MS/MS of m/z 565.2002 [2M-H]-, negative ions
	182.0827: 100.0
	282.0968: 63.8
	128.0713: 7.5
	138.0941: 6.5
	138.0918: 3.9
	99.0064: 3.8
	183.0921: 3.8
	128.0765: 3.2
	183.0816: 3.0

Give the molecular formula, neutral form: C11H16F3NO4
Which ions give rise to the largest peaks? 182.0827 C9H12NO3-; 138.0918 C8H12NO-; 128.0713 C6H10NO2-; 99.0064 C2H2F3O-
Proposed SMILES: CC1(C(=O)O)CCN(C(=O)CCOCC(F)(F)F)C1
Identify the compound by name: 3-methyl-1-[3-(2,2,2-trifluoroethoxy)propanoyl]pyrrolidine-3-carboxylic acid
Instrument: Bruker timsTOF Pro 2
Which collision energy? 40 eV
CCS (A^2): 223.5
